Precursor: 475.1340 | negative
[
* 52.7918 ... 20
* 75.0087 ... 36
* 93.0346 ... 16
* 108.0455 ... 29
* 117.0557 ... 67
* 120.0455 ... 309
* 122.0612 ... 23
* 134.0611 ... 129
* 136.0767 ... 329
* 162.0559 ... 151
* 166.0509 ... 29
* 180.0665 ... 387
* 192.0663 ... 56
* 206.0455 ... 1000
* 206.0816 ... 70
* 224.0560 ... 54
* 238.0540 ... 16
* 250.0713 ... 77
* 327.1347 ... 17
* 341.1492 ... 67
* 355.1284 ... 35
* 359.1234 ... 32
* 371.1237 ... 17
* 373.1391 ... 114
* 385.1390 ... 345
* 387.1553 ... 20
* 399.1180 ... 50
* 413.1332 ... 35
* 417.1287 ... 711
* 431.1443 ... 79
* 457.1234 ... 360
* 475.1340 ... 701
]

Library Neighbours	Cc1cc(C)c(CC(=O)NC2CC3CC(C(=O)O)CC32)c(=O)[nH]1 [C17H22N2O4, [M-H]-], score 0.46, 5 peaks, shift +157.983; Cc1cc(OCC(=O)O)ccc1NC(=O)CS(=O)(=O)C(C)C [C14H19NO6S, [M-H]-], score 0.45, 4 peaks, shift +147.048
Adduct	[M-H]-
Formula	C22H24N2O10
Precursor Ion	C22H23N2O10-
Rdbe	12
Class	Organic acids and derivatives > Carboxylic acids and derivatives > Tetracarboxylic acids and derivatives
Smiles	c1cccc(N(CC(=O)O)CC(=O)O)c1OCCOc1ccccc1N(CC(=O)O)CC(=O)O
Name	BAPTA
Instrument	Orbitrap ID-X
Collision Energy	NCE 30
